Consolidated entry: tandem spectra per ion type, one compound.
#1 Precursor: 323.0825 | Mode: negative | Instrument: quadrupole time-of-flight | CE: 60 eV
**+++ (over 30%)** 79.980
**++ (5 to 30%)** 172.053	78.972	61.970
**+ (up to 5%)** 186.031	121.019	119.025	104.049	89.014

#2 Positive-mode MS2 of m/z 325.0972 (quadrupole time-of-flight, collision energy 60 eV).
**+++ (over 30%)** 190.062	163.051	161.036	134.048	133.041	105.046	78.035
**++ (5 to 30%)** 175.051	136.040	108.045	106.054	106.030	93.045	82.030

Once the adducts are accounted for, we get 324.0898 from 323.0825 as [M-H]-; 324.0899 from 325.0972 as [M+H]+.
Neutral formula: C13H16N4O4S. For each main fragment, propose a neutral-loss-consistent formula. from the [M-H]- precursor, 186.031 C9H4N3O2-, 172.053 C9H6N3O-, 79.980 H2NO2S-, 78.972 HNO2S-, 61.970 NOS-. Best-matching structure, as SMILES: S(N)(=O)(=O)C1CCCN(C(=O)c2cnc3onc(C)c3c2)C1.
